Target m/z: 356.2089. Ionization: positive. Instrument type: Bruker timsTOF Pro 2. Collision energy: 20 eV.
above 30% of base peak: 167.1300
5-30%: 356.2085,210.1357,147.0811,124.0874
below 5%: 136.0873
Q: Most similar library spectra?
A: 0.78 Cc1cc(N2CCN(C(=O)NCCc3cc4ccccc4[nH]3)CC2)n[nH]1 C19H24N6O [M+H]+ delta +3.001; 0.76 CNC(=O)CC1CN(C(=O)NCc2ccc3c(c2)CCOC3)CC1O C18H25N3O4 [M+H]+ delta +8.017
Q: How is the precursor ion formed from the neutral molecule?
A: [M+H]+
Q: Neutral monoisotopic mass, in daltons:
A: 355.2008
Q: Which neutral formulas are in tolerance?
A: C19H25N5O2 (+2.2 ppm), C17H30N3O3P (-2.4 ppm), C16H29ClF3N3 (+4.0 ppm), C15H31ClFN3O3 (-6.1 ppm); 33 CHNOPSFCl formulas within 10 ppm
Q: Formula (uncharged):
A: C19H25N5O2
Q: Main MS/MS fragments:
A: 210.1357 C9H16N5O+; 167.1300 C8H15N4+; 147.0811 C10H11O+; 136.0873 C7H10N3+; 124.0874 C6H10N3+
Q: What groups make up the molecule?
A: urea; benzene ring
Q: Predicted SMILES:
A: CN(Cc1nnc(C2CC2)n1C)C(=O)NC1CCCOc2ccccc21
